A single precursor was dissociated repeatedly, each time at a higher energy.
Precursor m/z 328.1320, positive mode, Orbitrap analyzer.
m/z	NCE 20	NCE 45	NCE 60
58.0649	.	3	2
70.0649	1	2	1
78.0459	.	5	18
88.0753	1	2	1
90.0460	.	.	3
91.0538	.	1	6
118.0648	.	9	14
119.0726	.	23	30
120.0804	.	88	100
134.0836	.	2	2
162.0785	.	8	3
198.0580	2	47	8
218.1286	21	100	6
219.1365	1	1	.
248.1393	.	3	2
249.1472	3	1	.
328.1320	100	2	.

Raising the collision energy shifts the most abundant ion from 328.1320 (C14H22N3O4S+) to 120.0804 (C8H10N+).
Which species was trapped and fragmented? [M+H]+
Predicted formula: C14H21N3O4S
Assigned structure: CN(c1cccc(CNC(=O)NC2(C)COC2)c1)S(C)(=O)=O
